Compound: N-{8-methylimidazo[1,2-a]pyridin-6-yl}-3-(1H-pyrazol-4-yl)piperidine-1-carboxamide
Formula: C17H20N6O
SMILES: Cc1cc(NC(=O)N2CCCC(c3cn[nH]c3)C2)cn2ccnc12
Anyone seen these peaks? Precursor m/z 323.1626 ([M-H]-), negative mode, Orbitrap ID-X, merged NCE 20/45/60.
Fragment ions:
# big peaks
146.0718 150.1030 323.1620
# mid-size peaks
41.9981 172.0510
# small peaks
80.0374 106.0532 107.0246
